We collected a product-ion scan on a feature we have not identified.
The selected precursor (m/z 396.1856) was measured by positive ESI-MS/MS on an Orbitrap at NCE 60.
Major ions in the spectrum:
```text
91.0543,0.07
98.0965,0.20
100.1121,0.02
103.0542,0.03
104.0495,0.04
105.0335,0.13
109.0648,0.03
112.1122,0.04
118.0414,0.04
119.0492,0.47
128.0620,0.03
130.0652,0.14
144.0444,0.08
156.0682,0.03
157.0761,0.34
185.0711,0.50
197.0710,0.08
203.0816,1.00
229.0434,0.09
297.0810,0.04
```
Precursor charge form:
[M+H]+
Formula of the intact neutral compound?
C21H25N5OS
Annotated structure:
n1c(CN2CCCC(C)C2)csc1NC(=O)c1cccc(Cn2ccnc2)c1
